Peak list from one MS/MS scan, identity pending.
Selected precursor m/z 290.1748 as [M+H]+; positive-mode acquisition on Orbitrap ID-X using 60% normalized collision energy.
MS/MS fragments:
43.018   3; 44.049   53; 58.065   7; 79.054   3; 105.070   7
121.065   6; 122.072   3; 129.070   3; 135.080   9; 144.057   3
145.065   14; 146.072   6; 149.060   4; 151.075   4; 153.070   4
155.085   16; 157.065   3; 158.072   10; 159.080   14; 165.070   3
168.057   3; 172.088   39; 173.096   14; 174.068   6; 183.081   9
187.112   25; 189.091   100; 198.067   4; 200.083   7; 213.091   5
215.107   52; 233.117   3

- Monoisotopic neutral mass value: 289.1678
- Ion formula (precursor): C17H24NO3+
- Which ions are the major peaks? 215.107 C14H15O2+, 189.091 C12H13O2+, 187.112 C13H15O+, 172.088 C12H12O+, 44.049 C2H6N+
- State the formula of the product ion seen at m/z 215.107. C14H15O2+
- The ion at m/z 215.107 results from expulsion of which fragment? C3H9NO
- MolecularFormula: C17H23NO3
- double_bond_equivalents: 7
- What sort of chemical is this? Alkaloids and derivatives > Amaryllidaceae alkaloids
- Biosynthesis-based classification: Alkaloids / Tyrosine alkaloids
- Moieties: alcohol, methoxy, tertiary amine, benzene ring
- Resolved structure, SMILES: c12c3ccc(OC)c1OC1CC(O)CCC21CCN(C)C3
- Structure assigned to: Lycoramine
